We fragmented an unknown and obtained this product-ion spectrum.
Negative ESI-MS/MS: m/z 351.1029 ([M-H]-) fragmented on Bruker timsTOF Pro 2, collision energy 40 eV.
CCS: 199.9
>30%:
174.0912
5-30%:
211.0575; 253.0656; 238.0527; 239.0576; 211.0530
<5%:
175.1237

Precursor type [M-H]-; M(neutral) = 351.1029 + 1.0073 = 352.1102 Da.
Accurate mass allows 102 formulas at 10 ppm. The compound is C16H20N2O5S (+2.5 ppm, 8 rings plus double bonds).
Sub-formulas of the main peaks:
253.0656 C11H13N2O3S-, loss of C5H6O2
238.0527 C11H12NO3S-, loss of C5H7NO2
211.0530 C9H11N2O2S-, loss of C7H8O3
174.0912 C11H12NO-, loss of C5H7NO4S
The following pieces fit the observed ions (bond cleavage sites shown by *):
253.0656 *NS(=O)(=O)c1ccc2c(c1)CCCN2C(C)=O
238.0527 *S(=O)(=O)c1ccc2c(c1)CCCN2C(C)=O
211.0530 *NS(=O)(=O)c1ccc2c(c1)CCCN2*
174.0912 *c1ccc2c(c1)CCCN2C(C)=O
Confirmed: c1(S(=O)(=O)NC2CC(C(=O)O)C2)ccc2c(c1)CCCN2C(C)=O (C16H20N2O5S).
